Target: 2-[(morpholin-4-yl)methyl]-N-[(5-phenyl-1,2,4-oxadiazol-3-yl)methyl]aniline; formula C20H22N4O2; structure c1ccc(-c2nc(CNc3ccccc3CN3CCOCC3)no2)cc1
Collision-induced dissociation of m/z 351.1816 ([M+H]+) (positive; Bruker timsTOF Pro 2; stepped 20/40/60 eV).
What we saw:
m/z,RA
77.040,26
91.055,38
105.034,100
117.058,7
118.066,88
264.114,93
351.183,3
CCS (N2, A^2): 183.7
